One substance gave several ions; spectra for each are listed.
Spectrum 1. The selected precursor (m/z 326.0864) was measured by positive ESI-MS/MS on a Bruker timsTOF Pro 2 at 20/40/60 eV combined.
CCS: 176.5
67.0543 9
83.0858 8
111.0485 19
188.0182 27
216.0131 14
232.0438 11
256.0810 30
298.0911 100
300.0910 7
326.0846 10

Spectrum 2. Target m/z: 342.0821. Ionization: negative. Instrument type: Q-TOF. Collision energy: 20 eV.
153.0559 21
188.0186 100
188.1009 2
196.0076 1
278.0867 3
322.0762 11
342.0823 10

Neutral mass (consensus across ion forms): 343.0897 from 326.0864 as [M+H-H2O]+; 343.0894 from 342.0821 as [M-H]-
What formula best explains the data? C15H18FNO5S
Which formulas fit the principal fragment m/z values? from the [M-H]- precursor, 322.0762 C15H16NO5S-, 188.0186 C7H7FNO2S-, 153.0559 C8H9O3-
Propose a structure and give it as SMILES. CS(=O)(=O)c1ccc(F)c(NC(=O)CC2(C(=O)O)CCCC2)c1
